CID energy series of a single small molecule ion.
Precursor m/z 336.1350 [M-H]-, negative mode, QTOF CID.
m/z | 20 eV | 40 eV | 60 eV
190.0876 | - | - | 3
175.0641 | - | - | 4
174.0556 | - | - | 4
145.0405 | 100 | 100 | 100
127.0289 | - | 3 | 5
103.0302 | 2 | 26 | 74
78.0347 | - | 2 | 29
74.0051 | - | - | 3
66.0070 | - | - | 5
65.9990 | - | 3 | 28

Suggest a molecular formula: C19H19N3O3. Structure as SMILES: CC(C)(C)c1ccc(O)c(NC(=O)c2cc(-c3cccnc3)on2)c1. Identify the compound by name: N-(5-tert-butyl-2-hydroxyphenyl)-5-(pyridin-3-yl)-1,2-oxazole-3-carboxamide.
